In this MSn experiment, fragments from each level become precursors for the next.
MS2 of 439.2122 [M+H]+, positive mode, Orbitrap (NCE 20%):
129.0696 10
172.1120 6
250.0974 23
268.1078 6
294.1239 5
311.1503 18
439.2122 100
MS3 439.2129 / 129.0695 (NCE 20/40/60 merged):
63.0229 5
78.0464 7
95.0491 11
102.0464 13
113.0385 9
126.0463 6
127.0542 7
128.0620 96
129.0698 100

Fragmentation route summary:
C27H27N4O2+, minus C17H18N4O2 gives C10H9+
Formula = C27H26N4O2
Smiles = Cc1nn(C)c2nc(-c3ccccc3)cc(C(=O)N3CCOC4(CCc5ccccc54)C3)c12
